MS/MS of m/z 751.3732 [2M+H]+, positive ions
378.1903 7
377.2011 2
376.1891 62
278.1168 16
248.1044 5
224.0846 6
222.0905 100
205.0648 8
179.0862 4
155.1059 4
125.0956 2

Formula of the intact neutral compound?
C16H29N3O5S
Write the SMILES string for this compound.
CCNS(=O)(=O)C1CCN(C(=O)NC2CCOC3(CCOCC3)C2)C1
Instrument:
Bruker timsTOF Pro 2
Collision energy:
40 eV
CCS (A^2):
271.1
